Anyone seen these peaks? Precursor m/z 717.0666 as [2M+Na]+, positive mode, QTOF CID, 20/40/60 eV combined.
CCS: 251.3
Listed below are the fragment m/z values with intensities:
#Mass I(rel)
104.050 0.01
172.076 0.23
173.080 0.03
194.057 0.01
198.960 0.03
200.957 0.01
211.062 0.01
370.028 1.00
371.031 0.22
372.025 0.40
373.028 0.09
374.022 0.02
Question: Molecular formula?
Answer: C17H14ClNO3S
Question: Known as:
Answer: 4-[(3-chlorobenzenesulfonyl)methyl]-5-methyl-2-phenyl-1,3-oxazole
Question: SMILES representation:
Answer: O=S(=O)(Cc1nc(-c2ccccc2)oc1C)c1cccc(Cl)c1
